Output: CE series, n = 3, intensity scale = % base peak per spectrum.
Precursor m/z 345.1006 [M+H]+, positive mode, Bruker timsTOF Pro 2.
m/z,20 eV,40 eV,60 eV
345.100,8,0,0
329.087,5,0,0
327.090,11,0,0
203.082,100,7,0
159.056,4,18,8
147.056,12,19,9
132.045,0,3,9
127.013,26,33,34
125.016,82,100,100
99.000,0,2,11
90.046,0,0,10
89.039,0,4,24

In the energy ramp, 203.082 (C11H11N2O2+) starts as the base peak and 125.016 (C7H6Cl+) ends as it.
Base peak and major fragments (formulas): 327.090 C18H16ClN2O2+; 203.082 C11H11N2O2+; 159.056 C9H7N2O+; 147.056 C8H7N2O+; 125.016 C7H6Cl+; 89.039 C7H5+. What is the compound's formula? C18H17ClN2O3. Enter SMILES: O=c1c2ccccc2cnn1CC(O)COCc1ccccc1Cl.
